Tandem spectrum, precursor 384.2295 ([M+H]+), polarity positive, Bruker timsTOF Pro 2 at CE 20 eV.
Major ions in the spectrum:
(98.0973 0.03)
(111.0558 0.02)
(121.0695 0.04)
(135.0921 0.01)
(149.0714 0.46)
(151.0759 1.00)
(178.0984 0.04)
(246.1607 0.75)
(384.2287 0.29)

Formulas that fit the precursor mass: C12H30FN9O2S (-1.3 ppm), C22H29N3O3 (+3.5 ppm), C16H34FN3O4S (-8.3 ppm); 46 CHNOPSFCl formulas within 10 ppm. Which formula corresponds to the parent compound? C22H29N3O3. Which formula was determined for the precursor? C22H30N3O3+. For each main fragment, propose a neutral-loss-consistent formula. 246.1607 C14H20N3O+, 151.0759 C9H11O2+, 149.0714 C8H9N2O+. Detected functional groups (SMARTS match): amide, methoxy, benzene ring, pyrazole. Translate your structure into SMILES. COc1ccc(CN(CC2CCC2)C(=O)C2CC2c2cnn(C)c2)c(OC)c1.
